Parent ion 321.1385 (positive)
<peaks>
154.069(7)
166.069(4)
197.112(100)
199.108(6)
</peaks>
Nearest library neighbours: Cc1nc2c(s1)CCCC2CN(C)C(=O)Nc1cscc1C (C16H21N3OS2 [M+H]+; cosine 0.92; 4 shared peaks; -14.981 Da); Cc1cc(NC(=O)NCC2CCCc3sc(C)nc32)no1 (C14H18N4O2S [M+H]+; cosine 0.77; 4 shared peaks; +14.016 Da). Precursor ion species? [M+H]+. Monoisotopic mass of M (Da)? 320.1307. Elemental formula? C15H20N4O2S. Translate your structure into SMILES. Cc1nc2c(s1)CCCC2CN(C)C(=O)Nc1nocc1C. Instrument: Bruker timsTOF Pro 2. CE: 20 eV. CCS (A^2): 169.6.
